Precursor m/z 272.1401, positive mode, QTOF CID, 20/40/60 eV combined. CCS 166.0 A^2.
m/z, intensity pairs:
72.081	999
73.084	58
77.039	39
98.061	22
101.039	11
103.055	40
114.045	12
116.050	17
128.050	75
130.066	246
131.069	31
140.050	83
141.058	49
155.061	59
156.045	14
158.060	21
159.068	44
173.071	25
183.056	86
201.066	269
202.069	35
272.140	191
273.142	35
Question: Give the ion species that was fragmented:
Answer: [M+H]+
Question: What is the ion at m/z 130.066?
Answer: C9H8N+
Question: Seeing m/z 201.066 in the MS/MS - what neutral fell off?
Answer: C4H9N
Question: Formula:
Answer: C15H17N3O2
Question: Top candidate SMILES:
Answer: CN(C(=O)NCc1cc(=O)[nH]c2ccccc12)C1CC1
